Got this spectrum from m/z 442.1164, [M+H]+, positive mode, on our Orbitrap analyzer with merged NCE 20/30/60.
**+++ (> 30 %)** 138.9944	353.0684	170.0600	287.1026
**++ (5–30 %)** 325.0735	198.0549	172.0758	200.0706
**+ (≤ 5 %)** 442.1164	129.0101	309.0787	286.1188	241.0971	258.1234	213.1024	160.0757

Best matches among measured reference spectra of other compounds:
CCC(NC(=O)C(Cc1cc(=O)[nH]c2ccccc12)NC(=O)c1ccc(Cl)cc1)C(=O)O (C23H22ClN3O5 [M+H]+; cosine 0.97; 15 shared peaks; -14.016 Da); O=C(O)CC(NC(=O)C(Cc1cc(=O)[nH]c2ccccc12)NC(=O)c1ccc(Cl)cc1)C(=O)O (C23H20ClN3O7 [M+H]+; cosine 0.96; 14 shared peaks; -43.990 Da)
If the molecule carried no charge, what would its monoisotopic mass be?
441.1091
Formula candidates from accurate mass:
C22H20ClN3O5 (-0.1 ppm), C18H24ClF3NO4P (+1.7 ppm), C18H21FN3O7P (-2.2 ppm); 132 CHNOPSFCl formulas within 5 ppm
Best-fit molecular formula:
C22H20ClN3O5
Q: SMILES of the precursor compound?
CC(NC(=O)C(Cc1cc(=O)[nH]c2ccccc12)NC(=O)c1ccc(Cl)cc1)C(=O)O
